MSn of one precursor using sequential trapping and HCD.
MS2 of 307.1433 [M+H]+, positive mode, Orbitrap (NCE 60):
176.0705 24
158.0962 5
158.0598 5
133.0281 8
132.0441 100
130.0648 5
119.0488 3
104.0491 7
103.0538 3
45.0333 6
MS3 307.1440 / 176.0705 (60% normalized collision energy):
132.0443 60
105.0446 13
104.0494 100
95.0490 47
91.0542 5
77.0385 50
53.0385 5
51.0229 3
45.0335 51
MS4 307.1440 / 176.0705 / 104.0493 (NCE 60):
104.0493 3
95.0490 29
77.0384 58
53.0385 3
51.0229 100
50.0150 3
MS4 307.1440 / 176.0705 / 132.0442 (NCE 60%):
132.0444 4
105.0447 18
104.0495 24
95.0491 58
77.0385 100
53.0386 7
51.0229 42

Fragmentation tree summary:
C19H19N2O2+, minus C9H9N gives C10H10NO2+, minus C3H4O2 gives C7H6N+
C19H19N2O2+, minus C9H9N gives C10H10NO2+, minus C2H4O gives C8H6NO+
formula: C19H18N2O2
smiles: C1(c2cn(C)c3ccccc23)c2ccccc2C(=O)N1CCO
